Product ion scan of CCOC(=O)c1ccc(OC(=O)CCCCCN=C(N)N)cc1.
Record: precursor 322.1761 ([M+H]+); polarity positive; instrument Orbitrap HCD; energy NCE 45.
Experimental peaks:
dominant at m/z 69.0699 [C5H9+] 96.0810 [C6H10N+] 114.0917 121.0288 [C7H5O2+].
intermediate at m/z 41.0387 [C3H5+] 55.0543 [C4H7+] 60.0557 [CH6N3+] 79.0543 [C6H7+] 85.0398 94.0653 [C6H8N+] 95.0493 [C6H7O+] 111.0920 [C6H11N2+] 139.0395 [C7H7O3+] 139.0870 [C7H11N2O+] 294.1468 [C14H20N3O4+].
minor at m/z 97.0650 [C6H9O+].
